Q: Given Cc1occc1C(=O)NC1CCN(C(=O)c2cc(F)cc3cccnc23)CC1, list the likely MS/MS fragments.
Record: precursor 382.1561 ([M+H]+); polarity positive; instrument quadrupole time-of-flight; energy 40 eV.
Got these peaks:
# HIGH
174.036
# MID
146.041 109.029
Collision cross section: 186.7
